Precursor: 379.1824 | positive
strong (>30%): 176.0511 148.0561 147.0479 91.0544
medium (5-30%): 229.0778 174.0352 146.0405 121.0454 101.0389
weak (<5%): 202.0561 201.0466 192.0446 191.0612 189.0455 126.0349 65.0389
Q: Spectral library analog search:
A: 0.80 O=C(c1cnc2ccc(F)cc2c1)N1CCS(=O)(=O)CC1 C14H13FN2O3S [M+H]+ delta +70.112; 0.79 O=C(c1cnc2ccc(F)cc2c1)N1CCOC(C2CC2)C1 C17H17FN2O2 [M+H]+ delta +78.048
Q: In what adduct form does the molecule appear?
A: [M+H]+
Q: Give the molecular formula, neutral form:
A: C23H23FN2O2
Q: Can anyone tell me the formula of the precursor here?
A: C23H24FN2O2+
Q: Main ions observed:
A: 229.0778 C13H10FN2O+, 176.0511 C10H7FNO+, 174.0352 C10H5FNO+, 148.0561 C9H7FN+, 147.0479 C9H6FN+, 146.0405 C9H5FN+, 91.0544 C7H7+
Q: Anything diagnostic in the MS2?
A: 91.0544 = benzyl/tropylium
Q: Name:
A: N-benzyl-N-(1-cyclobutyl-2-hydroxyethyl)-5-fluoroisoquinoline-8-carboxamide
Q: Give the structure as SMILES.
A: O=C(c1ccc(F)c2ccncc12)N(Cc1ccccc1)C(CO)C1CCC1
Q: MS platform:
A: Bruker timsTOF Pro 2
Q: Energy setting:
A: 60 eV
Q: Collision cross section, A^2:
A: 187.0
